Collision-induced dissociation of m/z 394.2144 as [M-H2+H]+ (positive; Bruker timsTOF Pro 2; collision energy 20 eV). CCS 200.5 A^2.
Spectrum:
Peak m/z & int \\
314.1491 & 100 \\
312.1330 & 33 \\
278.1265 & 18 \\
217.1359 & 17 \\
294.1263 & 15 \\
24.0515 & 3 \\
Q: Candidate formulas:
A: C14H34N7O2PS (-1.2 ppm), C16H29N9OS (+3.0 ppm), C23H29N3O3 (+4.8 ppm), C18H38ClN3S2 (+8.1 ppm); 51 CHNOPSFCl formulas within 10 ppm
Q: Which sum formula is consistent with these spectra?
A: C23H29N3O3
Q: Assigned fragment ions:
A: 314.1491 C17H20N3O3+; 312.1330 C17H18N3O3+; 278.1265 C17H16N3O+
Q: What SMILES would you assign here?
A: O=C(Nc1ccccc1N1CCC(O)CC1)c1ccnc(OC2CCCCC2)c1
